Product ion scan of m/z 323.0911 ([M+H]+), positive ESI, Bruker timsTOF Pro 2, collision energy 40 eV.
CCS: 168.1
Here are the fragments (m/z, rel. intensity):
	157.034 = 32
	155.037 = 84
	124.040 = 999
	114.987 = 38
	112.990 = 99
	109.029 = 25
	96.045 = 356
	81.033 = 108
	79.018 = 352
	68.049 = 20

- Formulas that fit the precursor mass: C14H15ClN4O3 (+1.7 ppm), C20H15FOS (+3.3 ppm), C12H12ClFN8 (-6.0 ppm), C11H15FN2O8 (+8.0 ppm), C15H18N2O2S2 (+8.9 ppm); 83 CHNOPSFCl formulas within 10 ppm
- Which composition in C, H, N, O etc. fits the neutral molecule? C14H15ClN4O3
- From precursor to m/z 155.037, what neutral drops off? C7H8N2O3
- Structural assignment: CC(C)c1ncc(Cl)c(C(=O)NCc2ccc(C(N)=O)o2)n1
